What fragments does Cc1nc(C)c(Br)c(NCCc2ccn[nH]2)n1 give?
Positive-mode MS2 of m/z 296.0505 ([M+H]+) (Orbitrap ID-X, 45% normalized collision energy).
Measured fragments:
mass	norm. int.	annotation
68.0494	9
95.0604	100	C5H7N2+
108.0682	8	C6H8N2+
136.0870	6	C7H10N3+
184.9711	4	C6H6BrN2+
201.9976	78	C6H9BrN3+
213.9977	16	C7H9BrN3+
296.0509	5	C11H15BrN5+
